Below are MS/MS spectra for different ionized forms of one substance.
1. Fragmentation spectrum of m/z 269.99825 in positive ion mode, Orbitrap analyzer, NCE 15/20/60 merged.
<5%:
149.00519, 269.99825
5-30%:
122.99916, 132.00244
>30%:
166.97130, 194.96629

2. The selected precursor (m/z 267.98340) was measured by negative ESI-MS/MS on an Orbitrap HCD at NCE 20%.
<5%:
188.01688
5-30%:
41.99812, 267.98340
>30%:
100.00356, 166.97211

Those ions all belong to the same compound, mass 268.9910 from 269.99825 as [M+H]+; 268.9907 from 267.98340 as [M-H]-.
{"formula": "C11H8ClNO3S", "fragments": "from the [M-H]- precursor, 188.01688 C10H6NOS-; 166.97211 C8H4ClS-; 100.00356 C3H2NO3-; 41.99812 CNO-", "smiles": "O=C(O)CNC(=O)c1sc2ccccc2c1Cl"}
